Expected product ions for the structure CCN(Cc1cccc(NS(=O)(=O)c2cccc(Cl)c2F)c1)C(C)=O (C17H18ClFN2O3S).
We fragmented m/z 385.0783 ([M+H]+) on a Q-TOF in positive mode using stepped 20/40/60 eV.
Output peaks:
385.0792 100
298.0111 44
214.0421 6
207.0378 14
199.0800 76
198.0723 46
172.0691 41
171.0614 19
152.0626 6
104.0496 8
78.0466 38
